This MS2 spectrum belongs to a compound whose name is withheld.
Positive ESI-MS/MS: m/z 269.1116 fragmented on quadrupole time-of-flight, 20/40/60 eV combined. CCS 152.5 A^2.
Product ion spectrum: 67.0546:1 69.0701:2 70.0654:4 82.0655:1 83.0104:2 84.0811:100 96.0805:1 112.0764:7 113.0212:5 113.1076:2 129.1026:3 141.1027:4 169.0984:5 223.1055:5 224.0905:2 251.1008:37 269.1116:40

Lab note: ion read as [M+H]+, so M = 269.1116 - 1.0073 = 268.1043 Da.
Note: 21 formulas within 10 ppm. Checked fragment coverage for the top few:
C7H17ClN6O3 -2.8 ppm, 68%
C10H15F3N2O3 +3.2 ppm, 97%
C8H12N8O3 +4.1 ppm, 95%
C8H20N4O2S2 +5.8 ppm, 92%
C12H16N2O5 -6.0 ppm, 68%
Explained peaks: C10H15F3N2O3 ties C8H12N8O3. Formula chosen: C10H15F3N2O3 (+3.2 ppm, RDBE 3).
Which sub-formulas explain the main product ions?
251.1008 C10H14F3N2O2+, loss of water (H2O)
223.1055 C9H14F3N2O+, loss of CH2O2
141.1027 C7H13N2O+, loss of C3H3F3O2
113.0212 C3H4F3O+, loss of C7H12N2O2
112.0764 C6H10NO+, loss of C4H6F3NO2
84.0811 C5H10N+, loss of C5H6F3NO3
70.0654 C4H8N+, loss of C6H8F3NO3
Fragment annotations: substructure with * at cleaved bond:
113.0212 *COCC(F)(F)F
112.0764 *C1CCCCNC1=O
70.0654 *CCCCN*
Note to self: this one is O=C(COCC(F)(F)F)NC1CCCCNC1=O, C10H15F3N2O3.
